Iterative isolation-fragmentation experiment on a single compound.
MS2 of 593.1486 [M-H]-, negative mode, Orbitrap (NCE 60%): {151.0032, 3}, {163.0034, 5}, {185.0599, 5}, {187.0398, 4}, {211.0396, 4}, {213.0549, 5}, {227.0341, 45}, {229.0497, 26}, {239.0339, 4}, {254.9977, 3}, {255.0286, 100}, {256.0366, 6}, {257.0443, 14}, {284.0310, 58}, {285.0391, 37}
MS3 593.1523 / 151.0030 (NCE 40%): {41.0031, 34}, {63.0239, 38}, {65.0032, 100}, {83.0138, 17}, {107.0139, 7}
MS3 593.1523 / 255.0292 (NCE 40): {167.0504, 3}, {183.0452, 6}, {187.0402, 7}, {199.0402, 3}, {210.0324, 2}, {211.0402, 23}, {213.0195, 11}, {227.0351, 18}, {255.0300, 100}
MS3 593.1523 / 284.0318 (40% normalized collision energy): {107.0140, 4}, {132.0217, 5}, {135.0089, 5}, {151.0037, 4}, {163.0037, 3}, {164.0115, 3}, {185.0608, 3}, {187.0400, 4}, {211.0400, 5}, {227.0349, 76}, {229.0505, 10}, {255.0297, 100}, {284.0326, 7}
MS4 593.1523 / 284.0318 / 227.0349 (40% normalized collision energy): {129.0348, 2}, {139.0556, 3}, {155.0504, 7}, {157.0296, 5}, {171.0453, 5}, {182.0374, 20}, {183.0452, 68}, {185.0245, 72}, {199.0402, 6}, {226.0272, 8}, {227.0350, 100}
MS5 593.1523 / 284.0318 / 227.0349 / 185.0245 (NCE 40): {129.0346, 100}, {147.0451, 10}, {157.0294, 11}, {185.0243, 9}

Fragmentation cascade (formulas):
C27H29O15-, minus C13H22O10 gives C14H7O5-
C27H29O15-, minus C12H21O9 gives C15H8O6-
Suggest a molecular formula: C27H30O15. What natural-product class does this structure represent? Shikimates and Phenylpropanoids > Flavonoids. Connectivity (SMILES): CC1OC(OCC2OC(Oc3c(-c4ccc(O)cc4)oc4cc(O)cc(O)c4c3=O)C(O)C(O)C2O)C(O)C(O)C1O.
